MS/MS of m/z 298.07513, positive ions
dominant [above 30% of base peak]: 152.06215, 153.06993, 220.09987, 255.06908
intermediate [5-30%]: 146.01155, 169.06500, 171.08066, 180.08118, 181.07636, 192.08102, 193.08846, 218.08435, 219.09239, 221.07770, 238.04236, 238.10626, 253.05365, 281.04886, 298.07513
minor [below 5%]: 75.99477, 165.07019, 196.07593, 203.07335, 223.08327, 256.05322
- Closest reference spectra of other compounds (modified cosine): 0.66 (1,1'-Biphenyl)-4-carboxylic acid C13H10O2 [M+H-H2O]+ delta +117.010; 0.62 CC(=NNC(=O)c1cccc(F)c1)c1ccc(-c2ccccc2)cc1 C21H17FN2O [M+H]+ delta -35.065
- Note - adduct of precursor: [M+H]+
- Which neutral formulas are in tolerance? C12H13FN3O3P (0.0 ppm), C11H9F2N5O3 (+1.7 ppm), C7H14F3NO8 (+2.4 ppm), C15H17Cl2NO (-2.9 ppm), C16H12ClN3O (+3.2 ppm); 21 CHNOPSFCl formulas within 5 ppm
- What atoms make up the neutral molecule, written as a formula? C16H12ClN3O
- What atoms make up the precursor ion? C16H13ClN3O+
- Which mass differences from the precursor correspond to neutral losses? H3N (ammonia) to 281.04886
- Functional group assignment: benzene ring, pyrimidine, aryl chloride
- Output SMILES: n1(-c2cccc(-c3ccccc3)c2)cc(Cl)c(N)nc1=O
- Instrument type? Orbitrap ID-X
- Collision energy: 60% (normalized)
